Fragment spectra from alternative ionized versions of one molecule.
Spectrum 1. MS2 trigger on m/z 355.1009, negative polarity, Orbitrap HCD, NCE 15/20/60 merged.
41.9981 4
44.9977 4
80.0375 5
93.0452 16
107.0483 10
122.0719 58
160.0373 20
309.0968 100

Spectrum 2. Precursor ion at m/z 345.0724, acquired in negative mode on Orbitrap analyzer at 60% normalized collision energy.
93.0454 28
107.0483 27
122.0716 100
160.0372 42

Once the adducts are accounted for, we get 310.1027 from 355.1009 as [M+HCOO]-, 310.1030 from 345.0724 as [M+Cl]-.
FORMULA	C14H13F3N4O
FRAGMENTS	from the [M+HCOO]- precursor, 309.0968 C14H12F3N4O-, 160.0373 C7H5F3N-, 122.0719 C6H8N3-, 107.0483 C5H5N3-, 93.0452 C5H5N2-
SMILES	O=C(Nc1ccccc1C(F)(F)F)N1CCc2nc[nH]c2C1
NAME	N-[2-(TRIFLUOROMETHYL)PHENYL]-1H,4H,5H,6H,7H-IMIDAZO[4,5-C]PYRIDINE-5-CARBOXAMIDE
